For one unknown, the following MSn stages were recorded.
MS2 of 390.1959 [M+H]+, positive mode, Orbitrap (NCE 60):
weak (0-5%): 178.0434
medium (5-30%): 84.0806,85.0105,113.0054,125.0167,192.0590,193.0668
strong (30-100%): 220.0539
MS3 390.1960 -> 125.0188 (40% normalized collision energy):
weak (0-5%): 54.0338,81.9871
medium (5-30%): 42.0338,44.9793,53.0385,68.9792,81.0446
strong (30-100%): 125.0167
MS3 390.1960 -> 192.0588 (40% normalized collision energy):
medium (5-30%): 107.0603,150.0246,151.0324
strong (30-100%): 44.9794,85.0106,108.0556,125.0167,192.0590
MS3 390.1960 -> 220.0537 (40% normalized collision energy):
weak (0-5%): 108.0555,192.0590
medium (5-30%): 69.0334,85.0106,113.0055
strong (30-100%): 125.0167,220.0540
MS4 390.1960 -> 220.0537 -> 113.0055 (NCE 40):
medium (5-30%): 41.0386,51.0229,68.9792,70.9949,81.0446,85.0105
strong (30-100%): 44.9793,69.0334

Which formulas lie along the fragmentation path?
C19H28N5O2S+ -(C10H18N2O2)-> C9H10N3S+
C19H28N5O2S+ -(C9H18N2O)-> C10H10N3OS+
formula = C19H27N5O2S
smiles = Cc1nc(-c2ccn(C)n2)sc1CC(=O)N1CCC(N2CCOCC2)CC1
